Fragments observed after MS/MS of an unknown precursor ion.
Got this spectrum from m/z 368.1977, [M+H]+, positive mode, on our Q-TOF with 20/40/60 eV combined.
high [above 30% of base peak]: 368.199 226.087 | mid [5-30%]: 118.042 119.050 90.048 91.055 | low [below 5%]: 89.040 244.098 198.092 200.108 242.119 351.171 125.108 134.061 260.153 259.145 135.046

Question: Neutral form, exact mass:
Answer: 367.1896
Question: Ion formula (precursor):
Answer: C21H26N3O3+
Question: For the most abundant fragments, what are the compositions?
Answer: 226.087 C14H12NO2+; 119.050 C8H7O+; 91.055 C7H7+; 90.048 C7H6+; 89.040 C7H5+
Question: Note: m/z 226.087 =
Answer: C14H12NO2+
Question: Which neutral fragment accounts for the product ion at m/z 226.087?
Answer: C7H14N2O
Question: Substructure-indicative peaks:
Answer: 91.055 = benzyl/tropylium
Question: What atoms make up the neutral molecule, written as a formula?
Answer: C21H25N3O3
Question: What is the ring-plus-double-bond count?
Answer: 11
Question: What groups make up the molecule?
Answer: amide; benzene ring; pyridine; piperidine
Question: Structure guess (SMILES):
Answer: c1(C)ccc(OCc2cccc(C(=O)N3CCC(CC(N)=O)CC3)c2)cn1
